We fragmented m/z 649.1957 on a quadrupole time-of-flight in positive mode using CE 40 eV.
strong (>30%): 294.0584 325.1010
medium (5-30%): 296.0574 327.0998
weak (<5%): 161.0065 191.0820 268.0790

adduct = [2M+H]+
formula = C18H16N2O2S
fragments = 294.0584 C17H12NO2S+; 268.0790 C16H14NOS+; 191.0820 C10H11N2O2+
smiles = CNC(=O)c1ccc(C)c(NC(=O)c2csc3ccccc23)c1
